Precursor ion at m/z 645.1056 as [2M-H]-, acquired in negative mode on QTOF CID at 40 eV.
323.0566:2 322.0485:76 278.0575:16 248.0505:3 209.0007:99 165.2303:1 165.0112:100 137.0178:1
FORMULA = C15H14ClNO5
FRAGMENTS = 322.0485 C15H13ClNO5-; 165.0112 C9H6ClO-
SMILES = Cc1c(C(=O)N2CCOCC2C(=O)O)oc2ccc(Cl)cc12
